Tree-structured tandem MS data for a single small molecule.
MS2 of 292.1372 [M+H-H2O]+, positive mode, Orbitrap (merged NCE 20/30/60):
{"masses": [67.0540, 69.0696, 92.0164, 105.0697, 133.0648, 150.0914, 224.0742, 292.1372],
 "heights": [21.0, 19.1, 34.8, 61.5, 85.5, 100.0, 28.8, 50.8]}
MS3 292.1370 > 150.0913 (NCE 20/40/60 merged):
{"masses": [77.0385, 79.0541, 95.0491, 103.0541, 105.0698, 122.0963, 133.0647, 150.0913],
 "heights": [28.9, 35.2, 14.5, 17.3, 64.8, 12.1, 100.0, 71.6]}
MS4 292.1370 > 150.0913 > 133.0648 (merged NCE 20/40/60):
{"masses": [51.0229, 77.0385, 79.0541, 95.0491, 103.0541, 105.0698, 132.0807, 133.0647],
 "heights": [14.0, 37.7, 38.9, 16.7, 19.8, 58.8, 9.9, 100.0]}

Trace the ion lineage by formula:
C16H22NO2S+ -(C7H10OS)-> C9H12NO+ -(H3N)-> C9H9O+
Neutral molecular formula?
C16H23NO3S
Assigned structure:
O=C(CSC1CCCC1)NCC1(O)CCCc2occc21
